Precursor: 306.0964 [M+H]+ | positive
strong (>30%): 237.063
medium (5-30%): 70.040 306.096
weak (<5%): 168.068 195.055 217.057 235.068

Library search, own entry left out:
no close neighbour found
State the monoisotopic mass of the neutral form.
305.0888
Write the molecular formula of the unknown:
C14H10F3N5
For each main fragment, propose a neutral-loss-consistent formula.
237.063 C12H8F3N2+; 217.057 C12H7F2N2+; 70.040 C2H4N3+
Which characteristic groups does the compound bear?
benzene ring, trifluoromethyl
Can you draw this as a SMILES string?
c1cc(C=Nn2cnnc2)n(-c2cccc(C(F)(F)F)c2)c1
Which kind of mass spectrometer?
Orbitrap ID-X
CE:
NCE 15%
